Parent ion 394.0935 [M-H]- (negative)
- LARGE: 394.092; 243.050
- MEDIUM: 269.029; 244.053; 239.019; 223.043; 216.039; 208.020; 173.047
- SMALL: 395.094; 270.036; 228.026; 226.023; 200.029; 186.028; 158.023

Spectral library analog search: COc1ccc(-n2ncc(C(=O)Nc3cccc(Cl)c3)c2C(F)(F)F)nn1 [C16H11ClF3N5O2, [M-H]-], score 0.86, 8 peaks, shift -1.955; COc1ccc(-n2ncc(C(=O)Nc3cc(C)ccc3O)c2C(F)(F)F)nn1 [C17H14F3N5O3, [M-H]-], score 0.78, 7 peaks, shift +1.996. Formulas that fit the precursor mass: C17H13F4N5O2 (+0.6 ppm), C15H18FN7OS2 (+2.4 ppm), C15H21ClF2N3O3P (+7.8 ppm); 162 CHNOPSFCl formulas within 10 ppm. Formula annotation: C17H13F4N5O2. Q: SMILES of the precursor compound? n1(-c2ccc(OC)nn2)ncc(C(=O)Nc2cccc(F)c2C)c1C(F)(F)F. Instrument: Bruker timsTOF Pro 2. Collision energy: 20 eV. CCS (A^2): 191.3.
